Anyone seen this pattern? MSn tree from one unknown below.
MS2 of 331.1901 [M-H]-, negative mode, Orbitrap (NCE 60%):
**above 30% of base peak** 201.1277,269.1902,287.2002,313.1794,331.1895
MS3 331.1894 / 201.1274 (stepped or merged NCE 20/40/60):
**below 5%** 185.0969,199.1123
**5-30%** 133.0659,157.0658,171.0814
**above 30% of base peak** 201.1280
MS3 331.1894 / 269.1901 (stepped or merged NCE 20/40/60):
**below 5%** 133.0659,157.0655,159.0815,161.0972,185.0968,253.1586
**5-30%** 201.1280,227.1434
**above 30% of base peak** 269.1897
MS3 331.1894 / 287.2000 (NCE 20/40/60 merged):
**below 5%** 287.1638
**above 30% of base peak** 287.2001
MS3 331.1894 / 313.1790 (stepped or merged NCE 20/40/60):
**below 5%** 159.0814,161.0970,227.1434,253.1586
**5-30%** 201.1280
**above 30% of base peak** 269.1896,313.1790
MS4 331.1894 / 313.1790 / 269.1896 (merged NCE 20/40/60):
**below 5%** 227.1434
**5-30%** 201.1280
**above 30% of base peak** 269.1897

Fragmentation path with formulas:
C20H27O4-, minus C6H10O3 gives C14H17O-
C20H27O4-, minus CH2O3 gives C19H25O-
C20H27O4-, minus CO2 gives C19H27O2-
C20H27O4-, minus H2O gives C20H25O3-, minus CO2 gives C19H25O-
{"formula": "C20H28O4", "class": "Prenol lipids / Diterpenoids", "np_class": "Terpenoids / Diterpenoids", "name": "Gibberellin A12", "smiles": "C=C1CC23CC1CCC2C1(C)CCCC(C)(C(=O)O)C1C3C(=O)O", "reported_from": "Lilium longiflorum, Pisum sativum, Pinus sylvestris, Oryza sativa"}
